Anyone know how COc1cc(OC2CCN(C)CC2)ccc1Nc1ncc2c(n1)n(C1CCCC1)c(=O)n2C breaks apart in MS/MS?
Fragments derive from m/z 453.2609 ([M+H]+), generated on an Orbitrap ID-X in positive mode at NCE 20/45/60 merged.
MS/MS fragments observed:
low abundance (<5%): 324.1462 [C17H18N5O2+], 99.1040 [C6H13N+]
less abundant (5-30%): 453.2609 [C24H33N6O3+], 70.0649 [C4H8N+], 256.0834 [C12H10N5O2+], 55.0541 [C4H7+], 288.1099 [C13H14N5O3+]
abundant (>30%): 98.0961 [C6H12N+]
